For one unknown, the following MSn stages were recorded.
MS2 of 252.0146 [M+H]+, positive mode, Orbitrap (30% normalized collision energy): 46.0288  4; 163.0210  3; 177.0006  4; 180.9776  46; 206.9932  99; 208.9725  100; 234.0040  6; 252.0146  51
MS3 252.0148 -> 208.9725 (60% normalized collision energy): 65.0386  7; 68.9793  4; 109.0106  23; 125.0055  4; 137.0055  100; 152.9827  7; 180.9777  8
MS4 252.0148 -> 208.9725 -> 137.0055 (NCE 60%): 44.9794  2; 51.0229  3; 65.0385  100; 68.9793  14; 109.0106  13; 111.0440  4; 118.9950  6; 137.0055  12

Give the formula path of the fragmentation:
C11H10NO2S2+ -(C2H5N)-> C9H5O2S2+
FORMULA: C11H9NO2S2
SMILES: O=C1NCCSc2c1sc1ccc(O)cc21
NAME: kb NB 142-70
